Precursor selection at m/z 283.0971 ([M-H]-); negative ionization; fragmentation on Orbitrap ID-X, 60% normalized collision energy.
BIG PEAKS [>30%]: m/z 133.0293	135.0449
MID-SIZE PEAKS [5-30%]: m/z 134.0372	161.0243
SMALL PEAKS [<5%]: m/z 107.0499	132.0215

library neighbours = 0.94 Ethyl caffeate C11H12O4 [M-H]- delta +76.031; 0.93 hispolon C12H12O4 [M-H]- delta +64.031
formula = C17H16O4
fragments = 135.0449 C8H7O2-; 134.0372 C8H6O2-; 133.0293 C8H5O2-
class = Hydroxycinnamic acids and derivatives
groups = ester; phenol; benzene ring
smiles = O=C(C=Cc1ccc(O)c(O)c1)OCCc1ccccc1
name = Caffeic acid phenethyl ester
reported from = Populus violascens, Populus szechuanica, Populus deltoides
